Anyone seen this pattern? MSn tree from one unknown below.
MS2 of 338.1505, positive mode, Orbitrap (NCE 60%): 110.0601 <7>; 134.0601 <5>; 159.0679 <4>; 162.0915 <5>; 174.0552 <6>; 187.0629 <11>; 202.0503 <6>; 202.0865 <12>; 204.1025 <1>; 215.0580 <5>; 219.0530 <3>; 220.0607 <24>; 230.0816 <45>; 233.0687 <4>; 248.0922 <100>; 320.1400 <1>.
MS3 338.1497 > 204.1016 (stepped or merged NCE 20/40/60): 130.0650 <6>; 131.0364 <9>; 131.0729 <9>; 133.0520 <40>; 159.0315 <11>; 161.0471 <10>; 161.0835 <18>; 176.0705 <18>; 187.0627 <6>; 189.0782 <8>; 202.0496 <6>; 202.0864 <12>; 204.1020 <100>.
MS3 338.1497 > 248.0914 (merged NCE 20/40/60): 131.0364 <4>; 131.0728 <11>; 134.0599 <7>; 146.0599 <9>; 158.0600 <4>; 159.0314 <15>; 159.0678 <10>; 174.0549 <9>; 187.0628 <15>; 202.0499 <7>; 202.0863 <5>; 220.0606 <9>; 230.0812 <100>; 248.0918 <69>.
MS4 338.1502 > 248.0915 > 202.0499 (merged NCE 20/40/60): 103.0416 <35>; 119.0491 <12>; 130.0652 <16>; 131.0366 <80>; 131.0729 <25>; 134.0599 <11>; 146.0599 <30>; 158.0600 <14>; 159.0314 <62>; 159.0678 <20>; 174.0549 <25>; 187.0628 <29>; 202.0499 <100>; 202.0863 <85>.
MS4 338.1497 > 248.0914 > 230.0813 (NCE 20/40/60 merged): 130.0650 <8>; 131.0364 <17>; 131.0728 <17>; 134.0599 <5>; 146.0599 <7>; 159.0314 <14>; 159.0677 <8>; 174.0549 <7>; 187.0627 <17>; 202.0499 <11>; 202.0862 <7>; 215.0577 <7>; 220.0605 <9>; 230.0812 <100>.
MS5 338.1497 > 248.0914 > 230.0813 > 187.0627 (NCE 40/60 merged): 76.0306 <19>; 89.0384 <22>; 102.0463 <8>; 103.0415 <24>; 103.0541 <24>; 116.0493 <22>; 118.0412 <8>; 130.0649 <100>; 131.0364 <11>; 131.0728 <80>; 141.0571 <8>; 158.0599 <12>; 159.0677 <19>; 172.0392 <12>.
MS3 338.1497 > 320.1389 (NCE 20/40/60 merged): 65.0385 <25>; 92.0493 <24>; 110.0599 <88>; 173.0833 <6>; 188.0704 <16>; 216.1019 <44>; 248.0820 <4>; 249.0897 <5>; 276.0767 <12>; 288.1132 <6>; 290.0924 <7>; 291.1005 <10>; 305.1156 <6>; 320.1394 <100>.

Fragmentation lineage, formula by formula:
C19H20N3O3+ -(C7H6N2O)-> C12H14NO2+
C19H20N3O3+ -(H2O)-> C19H18N3O2+
ADDUCT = [M+H]+
FORMULA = C19H19N3O3
SMILES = c1c(C(=O)NCc2ccccn2)c(=O)c2cc(OC)ccc2n1CC
